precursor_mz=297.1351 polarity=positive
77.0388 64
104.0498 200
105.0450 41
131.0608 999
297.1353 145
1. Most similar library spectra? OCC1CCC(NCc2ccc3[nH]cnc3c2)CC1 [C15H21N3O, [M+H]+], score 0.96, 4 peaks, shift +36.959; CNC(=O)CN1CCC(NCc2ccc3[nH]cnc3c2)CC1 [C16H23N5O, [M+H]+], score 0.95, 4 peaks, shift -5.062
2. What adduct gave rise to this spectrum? [M+H]+
3. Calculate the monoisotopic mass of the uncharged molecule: 296.1273
4. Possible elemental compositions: C16H16N4O2 (+1.7 ppm), C8H17F5N4O2 (+2.2 ppm), C12H21FO7 (+2.3 ppm), C14H21N2O3P (-3.9 ppm), C11H22FN2O4P (-7.8 ppm); 29 CHNOPSFCl formulas within 10 ppm
5. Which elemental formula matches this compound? C16H16N4O2
6. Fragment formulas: 131.0608 C8H7N2+; 105.0450 C6H5N2+; 104.0498 C7H6N+
7. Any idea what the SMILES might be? O=C(NCc1ccc2cc[nH]c2n1)c1onc2c1CCCC2
8. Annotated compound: N-({1H-pyrrolo[2,3-b]pyridin-6-yl}methyl)-4,5,6,7-tetrahydro-2,1-benzoxazole-3-carboxamide
9. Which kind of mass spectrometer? Bruker timsTOF Pro 2
10. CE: stepped 20/40/60 eV
11. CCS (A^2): 174.2
